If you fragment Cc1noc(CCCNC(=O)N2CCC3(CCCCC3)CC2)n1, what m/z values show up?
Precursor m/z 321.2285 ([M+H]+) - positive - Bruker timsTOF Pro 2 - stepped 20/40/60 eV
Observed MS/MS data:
180.139:1.00
154.160:0.59
321.229:0.58
168.078:0.26
95.086:0.24
81.070:0.23
CCS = 183.9
